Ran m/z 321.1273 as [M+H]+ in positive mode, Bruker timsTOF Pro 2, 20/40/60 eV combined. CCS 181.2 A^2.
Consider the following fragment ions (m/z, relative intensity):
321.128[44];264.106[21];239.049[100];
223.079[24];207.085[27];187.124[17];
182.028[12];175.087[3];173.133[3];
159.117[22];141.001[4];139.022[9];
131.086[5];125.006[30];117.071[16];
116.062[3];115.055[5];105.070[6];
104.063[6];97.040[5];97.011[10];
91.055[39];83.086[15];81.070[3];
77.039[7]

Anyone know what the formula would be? C16H20N2O3S. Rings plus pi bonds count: 8. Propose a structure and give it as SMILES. Cc1nonc1CS(=O)(=O)c1ccc(C2CCCCC2)cc1. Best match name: 3-[(4-cyclohexylbenzenesulfonyl)methyl]-4-methyl-1,2,5-oxadiazole.
